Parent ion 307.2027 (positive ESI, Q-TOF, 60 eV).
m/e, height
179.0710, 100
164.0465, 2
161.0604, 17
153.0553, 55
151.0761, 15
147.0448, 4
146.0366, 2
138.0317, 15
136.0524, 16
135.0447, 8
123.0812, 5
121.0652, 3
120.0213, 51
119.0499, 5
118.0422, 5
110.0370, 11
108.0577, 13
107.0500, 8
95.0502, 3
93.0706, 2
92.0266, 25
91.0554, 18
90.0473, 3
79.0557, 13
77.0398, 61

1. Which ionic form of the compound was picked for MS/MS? [M+H]+
2. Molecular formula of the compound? C17H26N2O3
3. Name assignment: [(8-methoxy-2,3-dihydro-1,4-benzodioxin-6-yl)methyl][(1-methylpiperidin-3-yl)methyl]amine
4. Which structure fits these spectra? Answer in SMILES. COc1cc(CNCC2CCCN(C)C2)cc2c1OCCO2
